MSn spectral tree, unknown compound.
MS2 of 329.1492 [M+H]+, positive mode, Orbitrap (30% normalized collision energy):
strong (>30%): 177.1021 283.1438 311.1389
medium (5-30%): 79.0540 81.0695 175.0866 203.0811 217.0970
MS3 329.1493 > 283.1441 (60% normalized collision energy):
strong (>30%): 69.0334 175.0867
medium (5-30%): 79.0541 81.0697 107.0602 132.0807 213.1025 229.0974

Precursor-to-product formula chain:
C18H21N2O4+ -(CH2O2)-> C17H19N2O2+
1. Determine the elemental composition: C18H20N2O4
2. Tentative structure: O=C(O)C1CC=CCC1C(=O)Nc1ccc(N2CCCC2=O)cc1
